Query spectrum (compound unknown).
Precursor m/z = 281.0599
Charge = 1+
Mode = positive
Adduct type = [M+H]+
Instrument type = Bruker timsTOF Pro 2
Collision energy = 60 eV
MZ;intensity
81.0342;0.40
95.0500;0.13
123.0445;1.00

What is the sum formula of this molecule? C12H12N2O4S. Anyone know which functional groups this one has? carboxylic acid, amide, furan, thiazole. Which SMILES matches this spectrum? c1c(C)oc(C)c1C(=O)NCc1nc(C(=O)O)cs1.
